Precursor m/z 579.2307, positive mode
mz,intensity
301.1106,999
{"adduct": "[2M+Na]+", "formula": "C13H18N4OS", "instrument": "Bruker timsTOF Pro 2", "collision_energy": "20 eV", "ccs": "244.2"}
